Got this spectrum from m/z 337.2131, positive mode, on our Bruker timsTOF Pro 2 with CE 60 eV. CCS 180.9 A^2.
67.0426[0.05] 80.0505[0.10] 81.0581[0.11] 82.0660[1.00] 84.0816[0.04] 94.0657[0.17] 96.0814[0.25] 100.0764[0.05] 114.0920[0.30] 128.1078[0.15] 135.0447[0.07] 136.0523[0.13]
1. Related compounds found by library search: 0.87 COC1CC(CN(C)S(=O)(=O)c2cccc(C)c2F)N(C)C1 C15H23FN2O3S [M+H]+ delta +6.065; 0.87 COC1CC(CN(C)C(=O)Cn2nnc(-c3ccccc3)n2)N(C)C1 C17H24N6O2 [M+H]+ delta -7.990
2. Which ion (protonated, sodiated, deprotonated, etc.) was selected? [M+H]+
3. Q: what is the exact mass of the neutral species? 336.2049
4. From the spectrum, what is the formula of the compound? C18H28N2O4
5. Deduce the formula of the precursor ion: C18H29N2O4+
6. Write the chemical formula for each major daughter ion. 128.1078 C7H14NO+; 114.0920 C6H12NO+; 96.0814 C6H10N+; 94.0657 C6H8N+; 82.0660 C5H8N+
7. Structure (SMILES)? COc1cc(C)ccc1OCC(=O)N(C)CC1CC(OC)CN1C
